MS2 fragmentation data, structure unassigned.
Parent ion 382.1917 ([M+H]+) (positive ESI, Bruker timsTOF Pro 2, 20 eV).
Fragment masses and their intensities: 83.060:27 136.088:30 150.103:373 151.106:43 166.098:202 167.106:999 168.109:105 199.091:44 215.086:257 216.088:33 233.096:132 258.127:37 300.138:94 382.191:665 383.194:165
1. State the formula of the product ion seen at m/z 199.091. C9H15N2OS+
2. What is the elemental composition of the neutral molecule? C17H27N5O3S
3. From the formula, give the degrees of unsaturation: 7
4. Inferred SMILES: Cc1nn(CC(C)C)c(C)c1S(=O)(=O)N1CCOC(c2cnn(C)c2)C1
